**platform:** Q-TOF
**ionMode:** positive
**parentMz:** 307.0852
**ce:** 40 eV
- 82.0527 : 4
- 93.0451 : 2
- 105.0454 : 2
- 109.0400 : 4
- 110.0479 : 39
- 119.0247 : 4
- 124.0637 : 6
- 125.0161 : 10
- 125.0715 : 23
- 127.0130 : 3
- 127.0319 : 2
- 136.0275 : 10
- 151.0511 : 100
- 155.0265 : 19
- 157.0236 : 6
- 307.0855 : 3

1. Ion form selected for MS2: [M+H]+
2. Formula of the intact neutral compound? C15H15ClN2O3
3. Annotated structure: COc1ccc(NC(=O)Cc2cc(Cl)ccc2OC)cn1
4. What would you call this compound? 2-(5-chloro-2-methoxyphenyl)-N-(6-methoxypyridin-3-yl)acetamide
